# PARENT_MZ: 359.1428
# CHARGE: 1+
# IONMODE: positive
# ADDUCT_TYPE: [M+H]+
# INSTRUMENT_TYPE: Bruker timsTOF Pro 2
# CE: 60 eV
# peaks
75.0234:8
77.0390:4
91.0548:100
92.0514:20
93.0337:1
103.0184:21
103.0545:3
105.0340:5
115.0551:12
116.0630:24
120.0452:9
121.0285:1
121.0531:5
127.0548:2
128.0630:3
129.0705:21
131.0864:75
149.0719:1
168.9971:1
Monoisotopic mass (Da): 358.1351. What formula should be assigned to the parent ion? C19H23N2O3S+. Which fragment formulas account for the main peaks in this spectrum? 131.0864 C10H11+; 129.0705 C10H9+; 116.0630 C9H8+; 103.0184 C7H3O+; 91.0548 C7H7+. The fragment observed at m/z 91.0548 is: C7H7+. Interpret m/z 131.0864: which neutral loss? C9H12N2O3S. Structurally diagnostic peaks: 105.0340 = benzoyl, 91.0548 = benzyl/tropylium, 77.0390 = phenyl. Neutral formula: C19H22N2O3S. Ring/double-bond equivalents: 10. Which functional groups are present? amide, sulfonamide, benzene ring. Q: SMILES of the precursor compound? CN(C)S(=O)(=O)c1cccc(C(=O)NC2(C)Cc3ccccc3C2)c1.
